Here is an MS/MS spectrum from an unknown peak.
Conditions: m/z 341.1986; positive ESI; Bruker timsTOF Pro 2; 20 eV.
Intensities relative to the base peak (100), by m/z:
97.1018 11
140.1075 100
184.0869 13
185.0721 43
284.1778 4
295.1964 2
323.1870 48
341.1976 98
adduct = [M+H]+
neutral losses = H2O (water) to 323.1870
formula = C19H24N4O2
name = N-(4,4-diethyl-2-oxopyrrolidin-3-yl)-5-methyl-1-phenyl-1H-pyrazole-3-carboxamide
smiles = CCC1(CC)CNC(=O)C1NC(=O)c1cc(C)n(-c2ccccc2)n1
